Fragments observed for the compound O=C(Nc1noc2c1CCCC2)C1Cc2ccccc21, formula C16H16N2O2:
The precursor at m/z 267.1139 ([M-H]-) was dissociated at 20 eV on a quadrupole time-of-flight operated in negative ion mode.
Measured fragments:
• 131.0499   7 "C9H7O-"
• 135.0558   7 "C7H7N2O-"
• 136.0638   100 "C7H8N2O-"
• 137.0711   51 "C7H9N2O-"
• 267.1145   68 "C16H15N2O2-"
Collision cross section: 172.3
